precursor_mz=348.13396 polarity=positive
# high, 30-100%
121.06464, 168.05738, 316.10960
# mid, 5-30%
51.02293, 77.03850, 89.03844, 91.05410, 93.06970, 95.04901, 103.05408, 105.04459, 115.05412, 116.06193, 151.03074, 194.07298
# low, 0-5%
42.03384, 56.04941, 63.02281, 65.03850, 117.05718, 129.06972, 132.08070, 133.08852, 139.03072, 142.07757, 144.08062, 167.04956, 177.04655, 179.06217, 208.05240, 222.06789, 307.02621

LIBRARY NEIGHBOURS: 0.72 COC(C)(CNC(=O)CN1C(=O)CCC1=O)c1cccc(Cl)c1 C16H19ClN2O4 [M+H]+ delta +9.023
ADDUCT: [M+Na]+
NEUTRAL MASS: 325.1445
CANDIDATE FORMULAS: C9H24N7O2PS (-0.7 ppm), C17H24ClNO3 (+0.8 ppm), C14H25ClFNO4 (-2.7 ppm); 18 CHNOPSFCl formulas within 5 ppm
FORMULA: C17H24ClNO3
FRAGMENTS: 168.05738 C9H11ClN+, 121.06464 C8H9O+, 116.06193 C9H8+
INSTRUMENT: Orbitrap ID-X, MSn scans merged into one pseudo-MS2
COLLISION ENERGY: merged NCE 15/20/40/60
